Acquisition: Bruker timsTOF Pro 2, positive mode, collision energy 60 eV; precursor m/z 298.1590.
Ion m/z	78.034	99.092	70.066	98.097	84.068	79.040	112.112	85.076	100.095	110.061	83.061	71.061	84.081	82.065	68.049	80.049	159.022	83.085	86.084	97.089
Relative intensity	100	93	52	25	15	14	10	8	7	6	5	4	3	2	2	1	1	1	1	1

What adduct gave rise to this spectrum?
[M+H]+
Monoisotopic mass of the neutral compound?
297.1511
Proposed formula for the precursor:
C14H24N3O2S+
What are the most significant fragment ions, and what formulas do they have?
99.092 C5H11N2+; 78.034 C5H4N+; 70.066 C4H8N+
Write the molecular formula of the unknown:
C14H23N3O2S
Deduced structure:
CN1CCN(S(=O)(=O)c2cccnc2)CC1C(C)(C)C
